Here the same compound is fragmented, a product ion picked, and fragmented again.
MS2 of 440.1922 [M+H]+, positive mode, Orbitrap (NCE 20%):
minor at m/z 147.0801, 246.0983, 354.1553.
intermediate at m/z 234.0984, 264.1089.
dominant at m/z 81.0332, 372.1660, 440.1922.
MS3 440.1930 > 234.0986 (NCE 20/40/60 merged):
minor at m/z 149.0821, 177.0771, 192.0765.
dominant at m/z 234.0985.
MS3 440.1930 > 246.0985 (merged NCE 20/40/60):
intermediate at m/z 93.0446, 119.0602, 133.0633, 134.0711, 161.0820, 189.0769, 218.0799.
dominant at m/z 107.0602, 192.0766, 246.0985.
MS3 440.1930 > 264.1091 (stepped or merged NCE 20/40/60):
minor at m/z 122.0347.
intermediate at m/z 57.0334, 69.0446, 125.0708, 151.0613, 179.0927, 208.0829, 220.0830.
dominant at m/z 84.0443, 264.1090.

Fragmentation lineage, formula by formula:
C22H26N5O5+ -(C12H14O3)-> C10H12N5O2+
C22H26N5O5+ -(C11H14O3)-> C11H12N5O2+
C22H26N5O5+ -(C11H12O2)-> C11H14N5O3+
- Elemental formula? C22H25N5O5
- Translate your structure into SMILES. Cc1ccccc1OCC(O)Cn1c(NCc2ccco2)nc2c1c(=O)n(C)c(=O)n2C
